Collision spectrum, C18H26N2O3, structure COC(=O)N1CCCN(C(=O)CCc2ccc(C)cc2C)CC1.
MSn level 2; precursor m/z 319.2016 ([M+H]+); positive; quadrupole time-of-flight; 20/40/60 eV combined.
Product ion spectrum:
ABUNDANT: 159.113 127.087 119.086. LESS ABUNDANT: 319.202 287.176 133.102 117.070 99.092 99.056 91.054. LOW ABUNDANCE: 116.070 104.062 103.055 88.039 84.081 77.038.
CCS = 173.6
